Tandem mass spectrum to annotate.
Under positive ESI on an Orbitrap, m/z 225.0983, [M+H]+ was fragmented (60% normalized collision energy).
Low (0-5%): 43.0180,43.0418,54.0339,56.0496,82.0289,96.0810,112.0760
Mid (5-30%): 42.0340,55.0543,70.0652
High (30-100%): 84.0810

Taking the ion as [M+H]+, the neutral mass is 225.0983 - 1.0073 = 224.0910 Da.
We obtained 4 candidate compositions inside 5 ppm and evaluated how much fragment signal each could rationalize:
C9H12N4O3 +0.4 ppm, 100%
C7H14F2N4S +1.3 ppm, 94%
C9H20O2S2 +2.5 ppm, 8%
C6H13FN4O4 -4.7 ppm, 99%
Parsimony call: C9H12N4O3 (+0.4 ppm, RDBE 6) beats C6H13FN4O4, which covers the fragments equally but needs more heteroatom kinds.
Candidate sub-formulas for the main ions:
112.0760 C6H10NO+, loss of C3H3N3O2
84.0810 C5H10N+, loss of C4H3N3O3
70.0652 C4H8N+, loss of C5H5N3O3; pyrrolinium (proline/pyrrolidine immonium)
55.0543 C4H7+, loss of C5H6N4O3
42.0340 C2H4N+, loss of C7H9N3O3
Likely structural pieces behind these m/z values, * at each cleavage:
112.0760 *CC(=O)N1CCCC1
70.0652 *N1CCCC1
55.0543 *CCCC*
Verdict: C1CCN(C(=O)Cn2cc(C(=O)O)nn2)C1 (formula C9H12N4O3).
